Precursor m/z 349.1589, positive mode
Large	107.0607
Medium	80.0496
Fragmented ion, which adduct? [M+H]+. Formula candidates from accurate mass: C14H27ClF2O5 (+0.3 ppm), C18H24N2O3S (+2.5 ppm), C19H17FN6 (+5.0 ppm), C11H21FN8O2S (+6.9 ppm); 67 CHNOPSFCl formulas within 10 ppm. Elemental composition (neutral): C18H24N2O3S. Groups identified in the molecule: sulfonamide, benzene ring, pyridine. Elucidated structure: CCOc1cc(C)c(C(C)C)cc1S(=O)(=O)NCc1ccncc1. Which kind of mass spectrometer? Bruker timsTOF Pro 2. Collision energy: 40 eV. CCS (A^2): 194.3.
